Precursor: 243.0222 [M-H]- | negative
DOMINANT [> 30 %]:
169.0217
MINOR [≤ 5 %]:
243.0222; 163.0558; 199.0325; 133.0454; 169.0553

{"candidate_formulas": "C7H9ClN6S (-1.3 ppm), C9H12ClF3S (-2.3 ppm), C10H10FO4P (-2.4 ppm), C11H10ClFO3 (-3.2 ppm), C6H13ClN2O4S (+4.2 ppm); 13 CHNOPSFCl formulas within 5 ppm", "formula": "C11H10ClFO3", "smiles": "O=C(O)C1CCOC1c1ccc(Cl)c(F)c1", "instrument": "Orbitrap ID-X", "collision_energy": "NCE 30"}
